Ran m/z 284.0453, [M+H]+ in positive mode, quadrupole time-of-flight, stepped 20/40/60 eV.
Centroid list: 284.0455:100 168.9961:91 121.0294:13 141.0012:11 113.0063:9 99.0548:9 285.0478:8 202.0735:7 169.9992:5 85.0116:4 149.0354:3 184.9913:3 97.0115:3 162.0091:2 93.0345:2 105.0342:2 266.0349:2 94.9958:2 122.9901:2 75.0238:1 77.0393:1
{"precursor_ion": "C9H10N5O4S+", "fragments": "168.9961 C7H5O3S+; 141.0012 C6H5O2S+; 121.0294 C7H5O2+", "formula": "C9H9N5O4S", "groups": "carboxylic acid, aniline nitrogen, sulfonamide, benzene ring", "smiles": "Cn1nnc(NS(=O)(=O)c2ccc(C(=O)O)cc2)n1"}
